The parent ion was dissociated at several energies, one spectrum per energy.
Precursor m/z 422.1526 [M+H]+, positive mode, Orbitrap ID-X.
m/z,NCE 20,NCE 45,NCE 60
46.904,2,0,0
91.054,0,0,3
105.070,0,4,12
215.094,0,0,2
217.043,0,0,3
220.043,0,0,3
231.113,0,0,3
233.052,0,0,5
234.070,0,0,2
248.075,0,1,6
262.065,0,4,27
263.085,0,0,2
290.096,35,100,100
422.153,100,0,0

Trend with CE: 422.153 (C23H24N3O3S+) dominant early, 290.096 (C14H16N3O2S+) dominant late.
Q: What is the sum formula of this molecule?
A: C23H23N3O3S
Q: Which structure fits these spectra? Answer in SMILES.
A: CCN1C(=O)COc2ccc(-c3nc(NC(=O)CCc4ccccc4)sc3C)cc21
